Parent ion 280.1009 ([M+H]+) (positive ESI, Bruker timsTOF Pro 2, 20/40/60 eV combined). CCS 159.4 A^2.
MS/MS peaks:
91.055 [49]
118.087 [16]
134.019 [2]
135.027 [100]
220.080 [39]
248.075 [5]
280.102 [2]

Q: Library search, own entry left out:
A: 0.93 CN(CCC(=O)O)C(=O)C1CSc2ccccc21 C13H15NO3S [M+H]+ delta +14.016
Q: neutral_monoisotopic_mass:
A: 279.0929
Q: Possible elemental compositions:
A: C9H12F3N5O2 (-2.5 ppm), C14H17NO3S (+2.5 ppm), C8H17ClF3N3O2 (-9.0 ppm), C6H16ClF2N5O3 (+9.5 ppm); 24 CHNOPSFCl formulas within 10 ppm
Q: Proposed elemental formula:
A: C14H17NO3S
Q: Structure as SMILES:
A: c1cccc2c1CC(C(=O)NC(C)(C)C(=O)OC)S2
